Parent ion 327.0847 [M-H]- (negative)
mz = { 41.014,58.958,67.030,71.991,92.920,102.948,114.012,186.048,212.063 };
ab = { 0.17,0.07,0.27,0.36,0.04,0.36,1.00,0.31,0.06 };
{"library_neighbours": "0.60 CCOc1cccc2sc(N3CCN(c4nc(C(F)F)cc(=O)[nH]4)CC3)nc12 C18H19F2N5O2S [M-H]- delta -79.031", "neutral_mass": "328.0918", "formula": "C12H14F2N6OS", "precursor_ion": "C12H13F2N6OS-", "fragments": "114.012 C3H4N3S-; 67.030 C3H3N2-", "name": "6-(difluoromethyl)-2-[4-(3-methyl-1,2,4-thiadiazol-5-yl)piperazin-1-yl]-3,4-dihydropyrimidin-4-one", "smiles": "Cc1nsc(N2CCN(c3nc(C(F)F)cc(=O)[nH]3)CC2)n1", "instrument": "Orbitrap ID-X", "collision_energy": "60% (normalized)"}
